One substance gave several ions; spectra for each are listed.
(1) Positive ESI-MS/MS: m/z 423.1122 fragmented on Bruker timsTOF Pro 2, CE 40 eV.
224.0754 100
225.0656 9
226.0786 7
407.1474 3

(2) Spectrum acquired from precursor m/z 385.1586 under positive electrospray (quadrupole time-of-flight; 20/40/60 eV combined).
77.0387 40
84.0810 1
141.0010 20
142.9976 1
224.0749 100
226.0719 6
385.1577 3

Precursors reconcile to 384.1490 from 423.1122 as [M+K]+; 384.1513 from 385.1586 as [M+H]+.
1. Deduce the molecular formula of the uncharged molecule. C21H24N2O3S
2. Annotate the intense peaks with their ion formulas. from the [M+H]+ precursor, 224.0749 C11H14NO2S+; 141.0010 C6H5O2S+; 77.0387 C6H5+
3. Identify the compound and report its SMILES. C1CCCN(S(=O)(=O)c2ccccc2)C1C(=O)N1c2ccccc2CC1C
